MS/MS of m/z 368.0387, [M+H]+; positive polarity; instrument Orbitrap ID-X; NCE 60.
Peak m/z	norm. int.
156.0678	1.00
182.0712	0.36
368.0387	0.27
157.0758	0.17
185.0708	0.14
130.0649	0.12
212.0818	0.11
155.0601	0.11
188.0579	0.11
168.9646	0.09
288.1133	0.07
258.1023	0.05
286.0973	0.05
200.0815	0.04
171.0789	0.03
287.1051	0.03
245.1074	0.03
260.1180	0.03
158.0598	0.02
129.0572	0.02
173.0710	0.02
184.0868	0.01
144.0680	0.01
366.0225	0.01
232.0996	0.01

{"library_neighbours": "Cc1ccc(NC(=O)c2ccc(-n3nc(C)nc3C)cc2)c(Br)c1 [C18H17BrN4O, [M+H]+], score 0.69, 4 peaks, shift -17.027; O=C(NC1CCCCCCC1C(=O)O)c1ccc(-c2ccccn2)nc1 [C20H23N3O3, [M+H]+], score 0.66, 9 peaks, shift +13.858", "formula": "C18H14BrN3O", "rdbe": "13", "smiles": "O=C(NCc1ccccc1Br)c1ccc(-c2cccnc2)nc1", "name": "N-[(2-BROMOPHENYL)METHYL]-[2,3'-BIPYRIDINE]-5-CARBOXAMIDE"}
